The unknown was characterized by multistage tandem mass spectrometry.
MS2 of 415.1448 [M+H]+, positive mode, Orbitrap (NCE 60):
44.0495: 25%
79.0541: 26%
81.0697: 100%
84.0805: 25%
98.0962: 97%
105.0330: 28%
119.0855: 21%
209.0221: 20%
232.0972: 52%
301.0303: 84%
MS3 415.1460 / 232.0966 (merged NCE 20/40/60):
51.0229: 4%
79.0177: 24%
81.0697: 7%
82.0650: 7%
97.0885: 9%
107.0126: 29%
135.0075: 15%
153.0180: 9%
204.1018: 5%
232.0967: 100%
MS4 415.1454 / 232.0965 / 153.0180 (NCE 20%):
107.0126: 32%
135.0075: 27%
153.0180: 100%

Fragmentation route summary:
C17H21F6N2O3+, minus C4H7F6N gives C13H14NO3+
Which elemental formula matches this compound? C17H20F6N2O3
Which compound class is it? Benzene and substituted derivatives / Benzoic acids and derivatives
Suggested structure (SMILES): O=C(NCC1CCCCN1)c1cc(OCC(F)(F)F)ccc1OCC(F)(F)F
Name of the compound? flecainide
